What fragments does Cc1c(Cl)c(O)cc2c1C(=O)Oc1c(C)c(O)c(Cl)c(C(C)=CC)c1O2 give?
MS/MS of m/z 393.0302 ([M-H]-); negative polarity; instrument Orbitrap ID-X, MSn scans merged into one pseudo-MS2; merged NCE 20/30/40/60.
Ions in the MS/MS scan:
• 342.0276/100
• 393.0281/93
• 357.0511/84
• 313.0619/72
• 301.0620/68
• 298.0385/40
• 329.0565/23
• 314.0334/15
• 297.0306/15
• 138.9955/11
• 265.0857/9
• 269.0362/9
• 182.9850/9
• 301.0256/8
• 157.0061/7
• 286.0387/7
